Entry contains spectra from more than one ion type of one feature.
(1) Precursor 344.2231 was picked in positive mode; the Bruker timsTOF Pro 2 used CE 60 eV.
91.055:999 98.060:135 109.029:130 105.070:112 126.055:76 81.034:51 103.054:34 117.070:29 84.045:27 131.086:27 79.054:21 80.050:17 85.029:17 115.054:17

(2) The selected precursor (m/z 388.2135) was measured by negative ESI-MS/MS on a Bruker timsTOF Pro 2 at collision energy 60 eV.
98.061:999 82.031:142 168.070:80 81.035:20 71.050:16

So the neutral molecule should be 343.2158 from 344.2231 as [M+H]+, 343.2153 from 388.2135 as [M+HCOO]-.
Deduce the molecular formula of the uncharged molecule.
C21H29NO3
Fragment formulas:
from the [M+H]+ precursor, 126.055 C6H8NO2+, 109.029 C6H5O2+, 105.070 C8H9+, 98.060 C5H8NO+, 91.055 C7H7+
Predicted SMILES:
O1CC(CC(=O)NC(Cc2ccccc2)CC2CCCCC2)CC1=O
Best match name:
N-(1-cyclohexyl-3-phenylpropan-2-yl)-2-(5-oxooxolan-3-yl)acetamide
